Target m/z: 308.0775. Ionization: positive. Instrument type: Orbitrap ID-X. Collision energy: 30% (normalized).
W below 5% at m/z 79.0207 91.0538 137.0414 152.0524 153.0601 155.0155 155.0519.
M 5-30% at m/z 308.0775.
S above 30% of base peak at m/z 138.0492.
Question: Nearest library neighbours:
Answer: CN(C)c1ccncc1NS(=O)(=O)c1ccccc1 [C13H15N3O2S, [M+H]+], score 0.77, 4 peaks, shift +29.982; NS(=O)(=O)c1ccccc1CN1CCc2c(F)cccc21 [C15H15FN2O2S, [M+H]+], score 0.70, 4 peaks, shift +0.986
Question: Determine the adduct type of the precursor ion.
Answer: [M+H]+
Question: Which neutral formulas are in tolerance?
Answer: C11H14FNO8 (-0.4 ppm), C15H17NO2S2 (+0.5 ppm), C15H9N5O3 (-1.0 ppm), C14H13NO7 (+3.3 ppm), C8H15ClN7O2P (-3.6 ppm); 31 CHNOPSFCl formulas within 5 ppm
Question: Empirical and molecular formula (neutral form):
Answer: C15H17NO2S2
Question: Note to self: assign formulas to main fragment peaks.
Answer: 153.0601 C8H11NS+
Question: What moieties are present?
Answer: sulfonamide; benzene ring
Question: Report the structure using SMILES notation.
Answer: Cc1ccc(S(C)=NS(=O)(=O)c2ccc(C)cc2)cc1
